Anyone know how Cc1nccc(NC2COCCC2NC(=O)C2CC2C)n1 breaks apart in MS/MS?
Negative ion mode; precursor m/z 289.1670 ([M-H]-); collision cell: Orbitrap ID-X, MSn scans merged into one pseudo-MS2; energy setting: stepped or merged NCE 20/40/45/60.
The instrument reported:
BIG PEAKS, > 30 % at m/z 108.0567 [C5H6N3-], 289.1669 [C15H21N4O2-].
MID-SIZE PEAKS, 5–30 % at m/z 40.0191 [C2H2N-], 41.9983 [CNO-], 67.0300, 98.0608 [C5H8NO-], 124.0766 [C7H10NO-], 134.0722 [C7H8N3-], 160.0878 [C9H10N3-], 207.1251 [C10H15N4O-].
SMALL PEAKS, ≤ 5 % at m/z 81.0342 [C5H5O-], 97.0657 [C6H9O-], 107.0614 [C6H7N2-], 133.0771 [C8H9N2-], 138.0922 [C8H12NO-].
